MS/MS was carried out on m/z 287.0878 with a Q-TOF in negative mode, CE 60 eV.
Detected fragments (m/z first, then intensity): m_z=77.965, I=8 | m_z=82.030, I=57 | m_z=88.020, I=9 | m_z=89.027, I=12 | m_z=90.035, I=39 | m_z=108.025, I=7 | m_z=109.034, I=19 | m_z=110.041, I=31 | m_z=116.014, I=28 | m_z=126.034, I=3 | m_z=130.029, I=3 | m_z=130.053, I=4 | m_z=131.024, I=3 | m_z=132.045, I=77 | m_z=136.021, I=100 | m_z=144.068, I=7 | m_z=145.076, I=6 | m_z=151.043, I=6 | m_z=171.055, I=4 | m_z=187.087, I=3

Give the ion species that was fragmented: [M-H]-. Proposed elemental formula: C12H17FN2O3S. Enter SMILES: CC(=O)Nc1ccc(F)c(S(=O)(=O)NC(C)(C)C)c1. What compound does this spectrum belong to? N-[3-(tert-butylsulfamoyl)-4-fluorophenyl]acetamide.
